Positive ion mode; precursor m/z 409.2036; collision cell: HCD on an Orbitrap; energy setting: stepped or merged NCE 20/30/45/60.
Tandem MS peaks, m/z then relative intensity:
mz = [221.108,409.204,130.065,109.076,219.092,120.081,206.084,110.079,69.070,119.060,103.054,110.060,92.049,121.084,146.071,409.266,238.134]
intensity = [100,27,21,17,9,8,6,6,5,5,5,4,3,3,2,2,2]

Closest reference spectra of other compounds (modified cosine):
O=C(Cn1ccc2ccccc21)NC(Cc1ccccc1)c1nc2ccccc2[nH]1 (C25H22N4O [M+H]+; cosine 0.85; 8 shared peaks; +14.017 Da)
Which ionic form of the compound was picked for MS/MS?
[M+H]+
Neutral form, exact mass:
408.1950
Candidate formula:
C26H24N4O
Key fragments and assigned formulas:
221.108 C15H13N2+, 219.092 C15H11N2+, 130.065 C9H8N+
Which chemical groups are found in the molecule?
amide; benzene ring; indole; imidazole
Compound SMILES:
c1ccc2c(c1)ccn2CCC(=O)NC(Cc1ccccc1)c1nc2ccccc2[nH]1
